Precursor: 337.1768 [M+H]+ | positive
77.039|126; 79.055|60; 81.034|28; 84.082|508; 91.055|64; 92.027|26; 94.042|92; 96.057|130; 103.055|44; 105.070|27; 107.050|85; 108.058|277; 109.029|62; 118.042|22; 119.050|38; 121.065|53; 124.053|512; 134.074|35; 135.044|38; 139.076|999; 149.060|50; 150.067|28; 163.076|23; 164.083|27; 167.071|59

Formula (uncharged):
C17H24N2O5
Deduce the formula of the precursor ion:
C17H25N2O5+
Hallmark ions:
91.055 = benzyl/tropylium; 77.039 = phenyl
Q: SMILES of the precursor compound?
COc1ccc(C(CC(=O)O)NC(=O)CN2CCCC2)cc1OC
Instrument:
Bruker timsTOF Pro 2
Which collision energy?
60 eV
CCS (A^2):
188.6
